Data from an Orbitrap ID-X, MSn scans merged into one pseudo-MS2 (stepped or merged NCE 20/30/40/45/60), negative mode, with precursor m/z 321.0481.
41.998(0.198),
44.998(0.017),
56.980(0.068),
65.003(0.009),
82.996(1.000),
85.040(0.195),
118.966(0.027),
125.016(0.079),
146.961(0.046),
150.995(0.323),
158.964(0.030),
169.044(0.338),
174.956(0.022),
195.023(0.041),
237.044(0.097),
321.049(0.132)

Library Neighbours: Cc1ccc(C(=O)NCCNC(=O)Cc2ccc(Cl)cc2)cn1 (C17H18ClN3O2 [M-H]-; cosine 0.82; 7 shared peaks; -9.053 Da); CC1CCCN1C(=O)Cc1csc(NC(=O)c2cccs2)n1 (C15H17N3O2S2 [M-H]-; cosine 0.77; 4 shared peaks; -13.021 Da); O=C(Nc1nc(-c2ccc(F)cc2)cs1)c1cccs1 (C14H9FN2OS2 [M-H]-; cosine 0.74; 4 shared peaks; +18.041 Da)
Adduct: [M-H]-
Candidate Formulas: C13H14N4O2S2 (-1.4 ppm), C13H20ClO3PS (-1.7 ppm), C11H8F2N8S (-2.2 ppm), C15H15ClN2O2S (+3.4 ppm); 49 CHNOPSFCl formulas within 5 ppm
Formula: C15H15ClN2O2S
Rdbe: 9
Name: N-(2-{[(4-chlorophenyl)acetyl]amino}ethyl)thiophene-2-carboxamide
Smiles: C(C(=O)NCCNC(=O)c1cccs1)c1ccc(Cl)cc1
